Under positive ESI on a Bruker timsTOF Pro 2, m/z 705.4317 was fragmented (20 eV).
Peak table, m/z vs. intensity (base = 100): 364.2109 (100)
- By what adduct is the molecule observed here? [2M+Na]+
- Proposed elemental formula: C19H27N5O
- MS2 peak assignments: 364.2109 C19H27N5NaO+
